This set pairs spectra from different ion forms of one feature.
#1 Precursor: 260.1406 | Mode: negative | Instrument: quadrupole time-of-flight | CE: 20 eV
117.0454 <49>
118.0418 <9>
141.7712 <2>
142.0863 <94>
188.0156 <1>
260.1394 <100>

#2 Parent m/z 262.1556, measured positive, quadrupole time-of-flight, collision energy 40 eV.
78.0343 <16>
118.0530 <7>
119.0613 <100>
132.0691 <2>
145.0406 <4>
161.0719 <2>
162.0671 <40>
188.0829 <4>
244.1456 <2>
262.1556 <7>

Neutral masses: 261.1479 from 260.1406 as [M-H]-; 261.1483 from 262.1556 as [M+H]+.
{"formula": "C14H19N3O2", "fragments": "from the [M+H]+ precursor, 188.0829 C10H10N3O+; 162.0671 C8H8N3O+; 145.0406 C8H5N2O+; 119.0613 C7H7N2+; 118.0530 C7H6N2+", "smiles": "CC(C)CC(CO)NC(=O)c1cnc2ccccn12"}
